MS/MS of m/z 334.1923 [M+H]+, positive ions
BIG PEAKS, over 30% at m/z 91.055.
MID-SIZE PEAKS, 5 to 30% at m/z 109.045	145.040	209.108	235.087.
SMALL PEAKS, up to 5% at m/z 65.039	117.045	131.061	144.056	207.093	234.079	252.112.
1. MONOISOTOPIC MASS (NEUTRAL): 333.1841
2. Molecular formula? C21H23N3O
3. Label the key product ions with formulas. 235.087 C15H11N2O+; 145.040 C8H5N2O+; 91.055 C7H7+
4. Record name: N-benzyl-N-cyclohexylimidazo[1,2-a]pyridine-2-carboxamide
5. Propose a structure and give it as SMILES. O=C(c1cn2ccccc2n1)N(Cc1ccccc1)C1CCCCC1
6. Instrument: Bruker timsTOF Pro 2
7. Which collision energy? 40 eV
8. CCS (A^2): 184.8
